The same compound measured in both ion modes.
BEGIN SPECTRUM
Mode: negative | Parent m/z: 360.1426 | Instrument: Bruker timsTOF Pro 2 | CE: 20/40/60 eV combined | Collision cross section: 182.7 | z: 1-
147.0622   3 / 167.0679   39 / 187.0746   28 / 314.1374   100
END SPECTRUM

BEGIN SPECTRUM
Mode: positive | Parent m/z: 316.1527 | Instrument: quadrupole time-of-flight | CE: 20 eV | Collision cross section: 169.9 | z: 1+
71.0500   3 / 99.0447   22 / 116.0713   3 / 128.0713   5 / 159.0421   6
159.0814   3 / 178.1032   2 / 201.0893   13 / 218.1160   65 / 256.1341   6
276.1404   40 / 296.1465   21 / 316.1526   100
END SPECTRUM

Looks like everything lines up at 315.1444 from 360.1426 as [M+HCOO]-, 315.1454 from 316.1527 as [M+H]+ neutral.
Formula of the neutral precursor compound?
C16H20F3NO2
For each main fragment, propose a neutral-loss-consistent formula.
from the [M+HCOO]- precursor, 314.1374 C16H19F3NO2-, 187.0746 C10H10F3-, 167.0679 C10H9F2-
What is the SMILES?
CC(C)(CNC(=O)C1CCOC1)c1ccc(C(F)(F)F)cc1
